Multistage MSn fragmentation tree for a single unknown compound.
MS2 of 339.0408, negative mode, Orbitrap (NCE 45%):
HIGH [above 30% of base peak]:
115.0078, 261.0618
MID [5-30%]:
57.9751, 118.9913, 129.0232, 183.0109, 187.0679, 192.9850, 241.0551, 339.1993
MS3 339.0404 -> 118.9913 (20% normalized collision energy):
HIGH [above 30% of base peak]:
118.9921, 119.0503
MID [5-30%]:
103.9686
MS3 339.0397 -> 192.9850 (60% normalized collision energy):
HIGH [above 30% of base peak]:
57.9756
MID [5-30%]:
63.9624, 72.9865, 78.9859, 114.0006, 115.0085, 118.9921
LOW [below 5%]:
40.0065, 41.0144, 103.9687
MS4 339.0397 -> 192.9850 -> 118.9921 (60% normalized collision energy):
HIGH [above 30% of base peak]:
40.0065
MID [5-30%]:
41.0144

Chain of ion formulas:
C10H13F2N4O3S2- -(C7H8F2O)-> C3H5N4O2S2-
Q: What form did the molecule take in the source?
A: [M-H]-
Q: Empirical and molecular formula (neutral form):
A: C10H14F2N4O3S2
Q: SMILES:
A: O=S(C)(=O)Nc1nnc(NC(=O)C2CCCC(F)(F)C2)s1
Q: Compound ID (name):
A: 3,3-difluoro-N-(5-methanesulfonamido-1,3,4-thiadiazol-2-yl)cyclohexane-1-carboxamide
